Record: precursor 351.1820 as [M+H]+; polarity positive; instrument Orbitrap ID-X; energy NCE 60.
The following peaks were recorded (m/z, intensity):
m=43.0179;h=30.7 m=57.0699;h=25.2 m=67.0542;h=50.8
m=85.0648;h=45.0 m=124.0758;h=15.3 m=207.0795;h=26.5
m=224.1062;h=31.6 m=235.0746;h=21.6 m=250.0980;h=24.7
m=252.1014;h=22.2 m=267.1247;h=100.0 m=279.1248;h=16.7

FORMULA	C20H22N4O2
SMILES	COc1cccc(Nc2nc(NCC3CCCO3)c3ccccc3n2)c1
